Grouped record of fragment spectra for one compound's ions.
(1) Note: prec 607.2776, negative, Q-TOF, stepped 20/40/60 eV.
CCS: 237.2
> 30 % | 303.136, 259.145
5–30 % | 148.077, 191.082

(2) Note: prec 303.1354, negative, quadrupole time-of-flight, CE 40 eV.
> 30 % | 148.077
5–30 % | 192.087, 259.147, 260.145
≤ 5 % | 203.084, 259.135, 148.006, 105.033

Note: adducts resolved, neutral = 304.1424 from 607.2776 as [2M-H]-; 304.1427 from 303.1354 as [M-H]-.
Predicted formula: C16H20N2O4
Fragment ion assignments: from the [2M-H]- precursor, 303.136 C16H19N2O4-; 259.145 C15H19N2O2-; 191.082 C10H11N2O2-; 148.077 C9H10NO-
Compound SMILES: CC(=O)NCc1ccc(C(=O)N2CCC(C)(C(=O)O)C2)cc1
